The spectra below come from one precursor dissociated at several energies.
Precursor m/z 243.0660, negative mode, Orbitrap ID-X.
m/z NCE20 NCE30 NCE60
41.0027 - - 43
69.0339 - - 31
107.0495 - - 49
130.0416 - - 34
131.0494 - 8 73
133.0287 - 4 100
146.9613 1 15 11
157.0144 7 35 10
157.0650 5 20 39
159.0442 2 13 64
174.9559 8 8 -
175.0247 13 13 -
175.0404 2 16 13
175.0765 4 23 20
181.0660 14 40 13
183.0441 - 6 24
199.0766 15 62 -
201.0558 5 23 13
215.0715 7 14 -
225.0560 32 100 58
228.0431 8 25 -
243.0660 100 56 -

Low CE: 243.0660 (C14H11O4-) most intense. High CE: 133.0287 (C8H5O2-) most intense.
{"adduct": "[M-H]-", "fragments": "225.0560 C14H9O3-, 215.0715 C13H11O3-, 199.0766 C13H11O2-, 181.0660 C13H9O-, 133.0287 C8H5O2-, 107.0495 C7H7O-", "formula": "C14H12O4", "class": "Phenylpropanoids and polyketides > Stilbenes", "name": "Gnetol", "smiles": "Oc1cc(O)cc(C=Cc2c(O)cccc2O)c1", "reported_from": "Gnetum ula, Gnetum montanum, among others"}
